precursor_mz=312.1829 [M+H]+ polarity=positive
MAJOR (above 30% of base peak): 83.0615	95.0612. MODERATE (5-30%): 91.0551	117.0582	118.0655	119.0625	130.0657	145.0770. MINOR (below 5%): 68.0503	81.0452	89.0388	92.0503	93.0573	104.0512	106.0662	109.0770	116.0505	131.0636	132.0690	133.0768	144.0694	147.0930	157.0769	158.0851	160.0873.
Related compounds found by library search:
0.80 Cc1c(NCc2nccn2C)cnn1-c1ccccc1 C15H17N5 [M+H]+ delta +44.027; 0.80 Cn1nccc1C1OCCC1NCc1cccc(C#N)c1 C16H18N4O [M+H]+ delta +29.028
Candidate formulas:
C15H26N3O2P (-2.1 ppm), C16H26ClN3O (-2.6 ppm), C17H21N5O (+3.3 ppm), C9H25N7O3S (+5.4 ppm), C13H27ClFN3O2 (-6.3 ppm); 19 CHNOPSFCl formulas within 10 ppm
Composition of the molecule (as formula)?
C17H21N5O
Key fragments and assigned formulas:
145.0770 C9H9N2+; 130.0657 C9H8N+; 119.0625 C7H7N2+; 118.0655 C8H8N+; 117.0582 C8H7N+; 95.0612 C5H7N2+; 92.0503 C6H6N+; 83.0615 C4H7N2+
Which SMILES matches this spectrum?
Cn1cncc1CNC1CC(=O)N(C2CC2)C1c1cccnc1
MS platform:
Bruker timsTOF Pro 2
Which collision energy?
60 eV
CCS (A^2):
176.2
